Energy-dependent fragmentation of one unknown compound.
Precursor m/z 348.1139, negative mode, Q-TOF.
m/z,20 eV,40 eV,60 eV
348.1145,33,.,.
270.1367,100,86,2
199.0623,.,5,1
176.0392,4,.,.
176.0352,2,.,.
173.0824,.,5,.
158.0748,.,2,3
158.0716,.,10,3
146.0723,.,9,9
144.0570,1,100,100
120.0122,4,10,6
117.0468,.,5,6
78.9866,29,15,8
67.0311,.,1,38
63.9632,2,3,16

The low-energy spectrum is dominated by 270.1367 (C14H16N5O-), the high-energy spectrum by 144.0570 (C8H6N3-).
- Adduct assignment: [M-H]-
- Give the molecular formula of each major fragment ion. 270.1367 C14H16N5O-; 144.0570 C8H6N3-; 78.9866 CH3O2S-; 67.0311 C3H3N2-; 63.9632 O2S-
- Write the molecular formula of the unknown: C15H19N5O3S
- Structure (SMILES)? CS(=O)(=O)N1CCCC1C(=O)NCc1ccnc(-n2cccn2)c1
